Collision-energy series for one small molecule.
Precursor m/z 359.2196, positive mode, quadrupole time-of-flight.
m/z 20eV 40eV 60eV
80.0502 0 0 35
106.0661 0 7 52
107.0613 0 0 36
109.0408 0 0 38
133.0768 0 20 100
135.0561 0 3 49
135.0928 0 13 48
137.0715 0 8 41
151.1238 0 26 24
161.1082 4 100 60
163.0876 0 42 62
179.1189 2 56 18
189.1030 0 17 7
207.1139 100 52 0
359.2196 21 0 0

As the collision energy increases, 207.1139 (C11H15N2O2+) gives way to 133.0768 (C8H9N2+) as the dominant ion.
ADDUCT: [M+H]+
FRAGMENTS: 207.1139 C11H15N2O2+, 189.1030 C11H13N2O+, 179.1189 C10H15N2O+, 163.0876 C9H11N2O+, 161.1082 C10H13N2+, 151.1238 C9H15N2+, 137.0715 C7H9N2O+, 135.0928 C8H11N2+
FORMULA: C18H26N6O2
SMILES: CCn1cc(C(=O)N2CCCC(n3ccnn3)C2)c(C2CCOCC2)n1
